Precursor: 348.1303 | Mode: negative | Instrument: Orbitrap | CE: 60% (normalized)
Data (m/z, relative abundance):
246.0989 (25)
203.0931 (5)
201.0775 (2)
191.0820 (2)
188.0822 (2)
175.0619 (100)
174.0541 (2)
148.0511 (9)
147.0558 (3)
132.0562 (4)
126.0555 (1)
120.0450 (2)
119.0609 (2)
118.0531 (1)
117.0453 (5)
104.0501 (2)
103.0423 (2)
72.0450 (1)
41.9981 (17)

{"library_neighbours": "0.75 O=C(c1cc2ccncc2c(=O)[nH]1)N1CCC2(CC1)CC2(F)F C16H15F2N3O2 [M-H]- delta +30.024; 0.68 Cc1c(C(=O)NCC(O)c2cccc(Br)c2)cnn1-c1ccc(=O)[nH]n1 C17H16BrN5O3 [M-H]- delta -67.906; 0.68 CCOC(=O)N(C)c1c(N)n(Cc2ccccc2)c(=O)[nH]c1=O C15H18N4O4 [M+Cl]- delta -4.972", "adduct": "[M+HCOO]-", "candidate_formulas": "C11H23F2NO4S (+1.7 ppm), C14H17N5O3 (-3.4 ppm), C8H22ClN5O5 (+3.8 ppm); 15 CHNOPSFCl formulas within 5 ppm", "formula": "C14H17N5O3", "fragments": "246.0989 C11H12N5O2-; 175.0619 C8H7N4O-; 41.9981 CNO-", "smiles": "CCC(=O)NC(C)C(=O)Nc1cccc(-c2n[nH]c(=O)[nH]2)c1"}
